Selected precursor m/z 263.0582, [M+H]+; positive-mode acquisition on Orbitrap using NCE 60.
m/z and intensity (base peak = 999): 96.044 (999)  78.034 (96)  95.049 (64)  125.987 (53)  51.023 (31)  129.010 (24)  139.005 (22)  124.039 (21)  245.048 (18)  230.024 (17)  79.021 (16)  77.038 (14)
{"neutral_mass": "262.0509", "precursor_ion": "C13H12ClN2O2+", "fragments": "125.987 C6H3ClO+, 78.034 C5H4N+", "formula": "C13H11ClN2O2", "rdbe": "9", "class": "Benzenoids > Benzene and substituted derivatives > Anilides", "groups": "amide, methoxy, benzene ring, pyridine, aryl chloride", "smiles": "COc1cc(NC(=O)c2ccccn2)ccc1Cl"}
